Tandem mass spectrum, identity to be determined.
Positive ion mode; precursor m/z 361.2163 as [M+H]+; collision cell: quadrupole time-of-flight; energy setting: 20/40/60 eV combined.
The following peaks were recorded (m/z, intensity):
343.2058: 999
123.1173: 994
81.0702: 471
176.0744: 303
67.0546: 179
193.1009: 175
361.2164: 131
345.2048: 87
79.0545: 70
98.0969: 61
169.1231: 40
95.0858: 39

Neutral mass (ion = [M+H]+): 361.2163 - 1.0073 = 360.2090 Da.
Taking C17H32N2O4S from the 38 candidates at 10 ppm (+2.1 ppm error, RDBE 3).
Assign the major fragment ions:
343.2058 C17H31N2O3S+, loss of water (H2O)
176.0744 C7H14NO2S+, loss of C10H19NO2
169.1231 C10H17O2+, loss of C7H16N2O2S
123.1173 C9H15+, loss of C8H18N2O4S
98.0969 C6H12N+, loss of C11H21NO4S
95.0858 C7H11+, loss of C10H22N2O4S
81.0702 C6H9+, loss of C11H24N2O4S
79.0545 C6H7+, loss of C11H26N2O4S
67.0546 C5H7+, loss of C12H26N2O4S
These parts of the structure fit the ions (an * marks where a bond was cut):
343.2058 *C1CCC(C(C)(C)C(=O)NCC2CCN(S(C)(=O)=O)CC2)CC1
176.0744 *CC1CCN(S(C)(=O)=O)CC1
169.1231 *C(=O)C(C)(C)C1CCC(O)CC1
123.1173 *C1CCC(C(*)(C)C)CC1
Taken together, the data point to S(C)(=O)(=O)N1CCC(CNC(=O)C(C)(C)C2CCC(O)CC2)CC1 (C17H32N2O4S).
